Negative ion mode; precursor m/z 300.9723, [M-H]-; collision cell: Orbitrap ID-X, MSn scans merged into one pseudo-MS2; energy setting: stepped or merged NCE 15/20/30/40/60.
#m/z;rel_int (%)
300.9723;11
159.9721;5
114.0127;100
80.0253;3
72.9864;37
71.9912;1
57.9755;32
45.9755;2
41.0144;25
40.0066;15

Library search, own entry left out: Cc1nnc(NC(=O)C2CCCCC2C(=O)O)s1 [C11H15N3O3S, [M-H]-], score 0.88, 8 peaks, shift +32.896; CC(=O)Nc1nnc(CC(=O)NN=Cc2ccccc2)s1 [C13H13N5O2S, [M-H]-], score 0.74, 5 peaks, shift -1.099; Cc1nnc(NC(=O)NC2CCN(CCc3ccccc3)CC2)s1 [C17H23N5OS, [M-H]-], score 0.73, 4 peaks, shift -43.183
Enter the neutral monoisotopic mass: 301.9796
Which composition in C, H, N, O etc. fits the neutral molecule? C10H8Cl2N4OS
Contained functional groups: urea, benzene ring, aryl chloride
What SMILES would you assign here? Cc1nnc(NC(=O)Nc2ccc(Cl)c(Cl)c2)s1
